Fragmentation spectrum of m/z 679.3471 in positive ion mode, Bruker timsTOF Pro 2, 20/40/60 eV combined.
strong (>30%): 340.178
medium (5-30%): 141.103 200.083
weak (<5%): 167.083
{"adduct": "[2M+H]+", "neutral_mass": "339.1695", "formula": "C18H21N5O2", "name": "N-(1-methyl-5-phenyl-1H-pyrazol-4-yl)-8-oxo-2,7-diazaspiro[4.4]nonane-2-carboxamide", "smiles": "c1ccc(-c2c(NC(=O)N3CCC4(CNC(=O)C4)C3)cnn2C)cc1"}
